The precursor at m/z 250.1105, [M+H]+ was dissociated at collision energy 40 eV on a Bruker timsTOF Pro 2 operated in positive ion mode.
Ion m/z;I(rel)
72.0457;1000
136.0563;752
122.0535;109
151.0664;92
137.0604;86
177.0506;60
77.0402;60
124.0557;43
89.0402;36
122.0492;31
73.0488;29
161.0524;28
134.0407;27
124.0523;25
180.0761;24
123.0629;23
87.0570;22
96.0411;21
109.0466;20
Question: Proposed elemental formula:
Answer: C11H12FN5O
Question: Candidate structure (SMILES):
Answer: Cc1cc(-c2nnn(CCC(N)=O)n2)ccc1F
